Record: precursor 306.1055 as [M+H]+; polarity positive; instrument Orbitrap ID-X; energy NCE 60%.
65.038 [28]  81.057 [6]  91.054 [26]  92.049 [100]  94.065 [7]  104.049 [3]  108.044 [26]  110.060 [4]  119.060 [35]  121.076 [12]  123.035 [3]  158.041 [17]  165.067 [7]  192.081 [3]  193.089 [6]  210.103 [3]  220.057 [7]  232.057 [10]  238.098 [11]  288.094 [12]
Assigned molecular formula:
C15H13F2N3O2
Fragment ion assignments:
158.041 C7H6F2NO+, 119.060 C7H7N2+, 108.044 C6H6NO+, 92.049 C6H6N+, 65.038 C5H5+
Write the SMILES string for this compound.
O=C(Nc1ccc(OC(F)F)cc1)c1cc2c(nn1)CCC2
